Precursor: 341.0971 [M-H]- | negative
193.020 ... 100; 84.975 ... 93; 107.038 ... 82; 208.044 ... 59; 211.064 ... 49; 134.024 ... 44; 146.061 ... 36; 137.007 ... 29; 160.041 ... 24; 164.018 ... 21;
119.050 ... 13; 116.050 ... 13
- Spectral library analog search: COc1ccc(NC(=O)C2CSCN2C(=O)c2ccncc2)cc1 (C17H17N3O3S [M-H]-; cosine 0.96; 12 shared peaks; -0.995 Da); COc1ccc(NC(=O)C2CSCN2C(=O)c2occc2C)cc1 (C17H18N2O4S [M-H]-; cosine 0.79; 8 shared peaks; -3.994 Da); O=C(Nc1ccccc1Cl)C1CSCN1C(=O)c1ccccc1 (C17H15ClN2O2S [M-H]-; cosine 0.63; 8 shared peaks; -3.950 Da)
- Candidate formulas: C18H15F5O (+0.2 ppm), C12H24Cl2N4OS (-1.2 ppm), C18H18N2O3S (+1.6 ppm), C15H25ClF2S2 (-3.1 ppm), C14H24ClFO4S (-7.0 ppm); 87 CHNOPSFCl formulas within 10 ppm
- Best-fit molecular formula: C18H18N2O3S
- Which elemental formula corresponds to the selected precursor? C18H17N2O3S-
- Canonical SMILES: COc1ccc(NC(=O)C2CSCN2C(=O)c2ccccc2)cc1
- Instrument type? Bruker timsTOF Pro 2
- CE: 40 eV
- CCS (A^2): 184.0
